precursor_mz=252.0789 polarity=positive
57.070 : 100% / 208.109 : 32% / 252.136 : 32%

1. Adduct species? [M+H-H2O]+
2. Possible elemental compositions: C13H16ClNO3 (+1.2 ppm), C11H18ClF2NS (+2.0 ppm), C11H15N3O3S (-4.5 ppm); 14 CHNOPSFCl formulas within 5 ppm
3. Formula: C13H16ClNO3
4. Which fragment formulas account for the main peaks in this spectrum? 57.070 C4H9+
5. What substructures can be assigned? carboxylic acid; amide; benzene ring; aryl chloride
6. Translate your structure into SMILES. CC(C)(C)C(=O)NCc1ccc(Cl)c(C(=O)O)c1
7. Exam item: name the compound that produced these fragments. 2-chloro-5-[(2,2-dimethylpropanamido)methyl]benzoic acid
8. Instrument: Orbitrap ID-X
9. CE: NCE 20
